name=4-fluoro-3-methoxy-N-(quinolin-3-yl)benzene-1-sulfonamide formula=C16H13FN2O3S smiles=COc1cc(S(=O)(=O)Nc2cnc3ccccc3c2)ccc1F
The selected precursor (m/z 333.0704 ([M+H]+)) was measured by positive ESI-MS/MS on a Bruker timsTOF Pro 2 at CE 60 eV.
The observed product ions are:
strong (>30%): 117.058
medium (5-30%): 144.068 90.046
weak (<5%): 143.061 89.039
CCS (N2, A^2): 176.4
